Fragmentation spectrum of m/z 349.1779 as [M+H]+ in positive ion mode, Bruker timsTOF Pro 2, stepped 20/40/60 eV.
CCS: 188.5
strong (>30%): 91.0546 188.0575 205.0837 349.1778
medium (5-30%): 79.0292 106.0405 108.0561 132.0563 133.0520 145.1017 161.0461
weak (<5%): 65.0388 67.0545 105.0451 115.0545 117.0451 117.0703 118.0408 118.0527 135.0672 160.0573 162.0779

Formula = C19H20N6O
Groups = urea; benzene ring; pyrazole; pyrimidine
Smiles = O=C(Nc1cnn(-c2ncccn2)c1)NC(c1ccccc1)C1CCC1
